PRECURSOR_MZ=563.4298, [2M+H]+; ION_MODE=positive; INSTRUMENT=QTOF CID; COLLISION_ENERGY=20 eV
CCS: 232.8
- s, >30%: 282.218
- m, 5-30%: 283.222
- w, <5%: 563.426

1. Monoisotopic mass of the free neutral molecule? 281.2103
2. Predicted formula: C15H27N3O2
3. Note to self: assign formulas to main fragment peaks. 282.218 C15H28N3O2+
